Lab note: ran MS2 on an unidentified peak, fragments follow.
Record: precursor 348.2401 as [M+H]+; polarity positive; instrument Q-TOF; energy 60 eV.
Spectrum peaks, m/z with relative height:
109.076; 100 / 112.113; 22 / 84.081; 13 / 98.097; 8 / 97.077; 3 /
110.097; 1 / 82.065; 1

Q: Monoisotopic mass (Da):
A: 347.2321
Q: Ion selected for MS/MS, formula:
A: C18H30N5O2+
Q: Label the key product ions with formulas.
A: 112.113 C7H14N+, 109.076 C6H9N2+, 98.097 C6H12N+, 84.081 C5H10N+
Q: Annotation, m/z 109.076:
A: C6H9N2+
Q: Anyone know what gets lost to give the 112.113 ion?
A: C11H16N4O2
Q: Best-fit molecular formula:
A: C18H29N5O2
Q: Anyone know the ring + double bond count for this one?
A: 7
Q: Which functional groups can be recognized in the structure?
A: amide, lactam, tertiary amine, pyrrolidine, pyrazole
Q: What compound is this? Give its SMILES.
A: CCN1CCCC1CN1CC(C(=O)NCc2cnn(C)c2C)CC1=O
